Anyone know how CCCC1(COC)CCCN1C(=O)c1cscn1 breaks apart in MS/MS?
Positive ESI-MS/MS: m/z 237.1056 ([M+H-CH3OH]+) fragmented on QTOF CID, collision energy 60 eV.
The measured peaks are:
mz,intensity,formula
77.0412,3,
83.9910,100,C3H2NS+
91.0551,3,C7H7+
96.0800,18,C6H10N+
111.9853,79,C4H2NOS+
Collision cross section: 151.1
